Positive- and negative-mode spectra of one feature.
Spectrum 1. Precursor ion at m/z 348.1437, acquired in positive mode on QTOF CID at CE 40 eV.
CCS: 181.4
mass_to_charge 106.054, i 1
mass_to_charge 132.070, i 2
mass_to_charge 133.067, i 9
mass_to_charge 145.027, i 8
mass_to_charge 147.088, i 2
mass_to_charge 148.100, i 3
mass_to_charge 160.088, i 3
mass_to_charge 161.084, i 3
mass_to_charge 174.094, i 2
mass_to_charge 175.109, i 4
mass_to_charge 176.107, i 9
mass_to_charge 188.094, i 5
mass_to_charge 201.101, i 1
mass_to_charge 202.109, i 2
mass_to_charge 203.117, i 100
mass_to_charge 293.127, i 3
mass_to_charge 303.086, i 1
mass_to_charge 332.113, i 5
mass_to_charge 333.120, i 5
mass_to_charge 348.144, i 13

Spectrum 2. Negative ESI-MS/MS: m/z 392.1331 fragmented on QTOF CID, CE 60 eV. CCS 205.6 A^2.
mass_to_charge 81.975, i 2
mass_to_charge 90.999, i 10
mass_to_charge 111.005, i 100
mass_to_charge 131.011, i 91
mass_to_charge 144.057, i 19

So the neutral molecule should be 347.1364 from 348.1437 as [M+H]+, 347.1349 from 392.1331 as [M+HCOO]-.
{"formula": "C17H16F3N5", "fragments": "from the [M+HCOO]- precursor, 144.057 C8H6N3-; 131.011 C6H2F3-; 111.005 C6HF2-; 90.999 C6F-", "smiles": "CN(C)c1ncn(-c2cccc(NCc3cc(F)c(F)c(F)c3)c2)n1", "name": "N,N-dimethyl-1-(3-{[(3,4,5-trifluorophenyl)methyl]amino}phenyl)-1H-1,2,4-triazol-3-amine"}
